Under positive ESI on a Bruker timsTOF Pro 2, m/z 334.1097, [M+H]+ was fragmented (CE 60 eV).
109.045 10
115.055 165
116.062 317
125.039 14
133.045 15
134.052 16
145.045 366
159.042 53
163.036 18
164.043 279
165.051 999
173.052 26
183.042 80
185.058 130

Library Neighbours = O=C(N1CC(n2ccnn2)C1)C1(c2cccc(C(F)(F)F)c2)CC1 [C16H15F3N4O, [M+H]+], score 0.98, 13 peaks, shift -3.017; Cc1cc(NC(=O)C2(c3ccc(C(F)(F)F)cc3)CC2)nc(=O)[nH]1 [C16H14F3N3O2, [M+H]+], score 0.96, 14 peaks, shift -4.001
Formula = C15H18F3NO2S
Smiles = CC(CNC(=O)C1(c2cccc(C(F)(F)F)c2)CC1)S(C)=O
